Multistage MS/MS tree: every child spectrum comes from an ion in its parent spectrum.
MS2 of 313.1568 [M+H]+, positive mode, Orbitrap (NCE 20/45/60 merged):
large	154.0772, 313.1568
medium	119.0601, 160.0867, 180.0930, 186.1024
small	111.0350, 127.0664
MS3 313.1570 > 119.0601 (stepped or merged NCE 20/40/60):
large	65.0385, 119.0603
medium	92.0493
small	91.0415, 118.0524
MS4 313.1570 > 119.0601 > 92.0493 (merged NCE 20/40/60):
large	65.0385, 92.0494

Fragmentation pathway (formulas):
C16H18FN6+ -(C9H11FN4)-> C7H7N2+ -(CHN)-> C6H6N+
Q: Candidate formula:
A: C16H17FN6
Q: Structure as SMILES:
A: Cc1ncnc(N2CCN(c3nc4ccccc4[nH]3)CC2)c1F
